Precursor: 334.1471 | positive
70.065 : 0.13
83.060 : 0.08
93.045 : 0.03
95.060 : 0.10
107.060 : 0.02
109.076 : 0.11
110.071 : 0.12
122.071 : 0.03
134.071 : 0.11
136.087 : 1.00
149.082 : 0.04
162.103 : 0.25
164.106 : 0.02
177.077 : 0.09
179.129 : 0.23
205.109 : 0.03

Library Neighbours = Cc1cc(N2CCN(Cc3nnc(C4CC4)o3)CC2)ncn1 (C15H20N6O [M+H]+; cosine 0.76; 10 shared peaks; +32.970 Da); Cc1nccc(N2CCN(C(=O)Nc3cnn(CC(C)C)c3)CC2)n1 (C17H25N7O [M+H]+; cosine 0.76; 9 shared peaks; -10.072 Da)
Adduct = [M+H]+
Neutral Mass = 333.1401
Candidate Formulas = C16H17F2N5O (-0.9 ppm), C8H21F2N7O3S (+1.1 ppm), C11H23N7OS2 (-2.2 ppm), C19H16FN5 (+2.6 ppm), C13H23F4NO2S (+3.8 ppm); 23 CHNOPSFCl formulas within 5 ppm
Formula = C16H17F2N5O
Fragments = 179.129 C9H15N4+; 162.103 C9H12N3+; 136.087 C7H10N3+
Groups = urea; benzene ring; piperazine; aryl fluoride
Smiles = Cc1ccc(N2CCN(C(=O)Nc3cc(F)cc(F)c3)CC2)nn1
Name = N-(3,5-difluorophenyl)-4-(6-methylpyridazin-3-yl)piperazine-1-carboxamide
Instrument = Orbitrap ID-X
Collision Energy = NCE 60
